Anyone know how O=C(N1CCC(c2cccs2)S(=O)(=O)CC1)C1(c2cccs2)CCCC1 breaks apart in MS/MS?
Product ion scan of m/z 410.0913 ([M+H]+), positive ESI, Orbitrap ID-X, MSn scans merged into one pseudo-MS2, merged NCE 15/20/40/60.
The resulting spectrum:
Mass,height
44.9794,32
51.0230,7
67.0540,9
77.0385,27
79.0541,57
95.0491,18
97.0104,33
123.0262,100
151.0574,27
163.0575,17
220.0792,8
282.0619,11
